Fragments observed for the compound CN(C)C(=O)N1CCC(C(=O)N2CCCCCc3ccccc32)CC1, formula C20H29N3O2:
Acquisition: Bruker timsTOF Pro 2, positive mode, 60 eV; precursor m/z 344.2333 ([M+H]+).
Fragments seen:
mass/charge,Abund,assignment
132.0449,100,C8H6NO+
146.0609,17,C9H8NO+
144.0814,16,C10H10N+
128.0511,16,C9H6N+
130.0656,8,C9H8N+
256.1704,7,C17H22NO+
104.0503,7,C7H6N+
106.0665,6,C7H8N+
118.0660,6,C8H8N+
200.1075,5,C13H14NO+
172.1121,5,C12H14N+
172.0764,4,C11H10NO+
CCS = 183.3
